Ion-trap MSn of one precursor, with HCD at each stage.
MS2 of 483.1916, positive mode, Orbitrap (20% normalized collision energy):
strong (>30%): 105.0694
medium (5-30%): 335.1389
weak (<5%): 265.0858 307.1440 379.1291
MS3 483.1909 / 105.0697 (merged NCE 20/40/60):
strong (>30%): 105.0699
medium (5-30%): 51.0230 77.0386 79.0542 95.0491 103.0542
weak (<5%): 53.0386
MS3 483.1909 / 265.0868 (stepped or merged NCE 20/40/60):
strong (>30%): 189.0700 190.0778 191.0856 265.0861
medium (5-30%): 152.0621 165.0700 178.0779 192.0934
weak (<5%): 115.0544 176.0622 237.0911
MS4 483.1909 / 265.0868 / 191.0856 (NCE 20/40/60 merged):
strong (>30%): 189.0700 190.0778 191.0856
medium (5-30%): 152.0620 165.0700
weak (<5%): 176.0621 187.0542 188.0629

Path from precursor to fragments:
C29H27N2O5+, minus C21H18N2O5 gives C8H9+
1. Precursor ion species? [M+H]+
2. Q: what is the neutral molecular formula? C29H26N2O5
3. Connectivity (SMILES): Cc1noc(-c2ccc(-c3ccc(C4(C(=O)O)CC4)cc3)cc2)c1NC(=O)OC(C)c1ccccc1
